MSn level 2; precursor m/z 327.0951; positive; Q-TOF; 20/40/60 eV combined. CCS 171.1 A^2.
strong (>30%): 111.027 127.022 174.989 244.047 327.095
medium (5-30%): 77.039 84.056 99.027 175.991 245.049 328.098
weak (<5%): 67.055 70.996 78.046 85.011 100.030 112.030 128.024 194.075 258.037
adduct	[M+H]+
formula	C13H18N4O2S2
precursor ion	C13H19N4O2S2+
smiles	C1(c2nncn2C)CCCN1S(=O)(=O)c1sc(C)cc1C
